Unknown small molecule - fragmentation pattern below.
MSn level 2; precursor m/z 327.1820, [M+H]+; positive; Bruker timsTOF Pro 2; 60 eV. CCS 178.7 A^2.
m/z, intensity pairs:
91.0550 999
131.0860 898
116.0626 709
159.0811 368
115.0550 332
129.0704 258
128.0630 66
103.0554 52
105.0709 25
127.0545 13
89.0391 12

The [M+H]+ assignment implies a neutral mass of 327.1820 - 1.0073 = 326.1747 Da.
formula_candidates=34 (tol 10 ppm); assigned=C18H22N4O2; error=+1.4 ppm; rdbe=10
Assign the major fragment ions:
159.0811 C11H11O+, loss of C7H12N4O
131.0860 C10H11+, loss of C8H12N4O2
116.0626 C9H8+, loss of C9H15N4O2
115.0550 C9H7+, loss of C9H16N4O2
91.0550 C7H7+, loss of C11H16N4O2; benzyl/tropylium
Matched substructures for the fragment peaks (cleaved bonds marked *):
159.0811 *C(=O)c1ccc(C)c2c1CCC2
131.0860 *c1ccc(C)c2c1CCC2
116.0626 *c1ccc(*)c2c1CCC2
115.0550 *c1ccc(*)c2c1CCC2
In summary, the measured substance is Cc1ccc(C(=O)N2CCOCC2c2ncnn2C)c2c1CCC2, of composition C18H22N4O2.
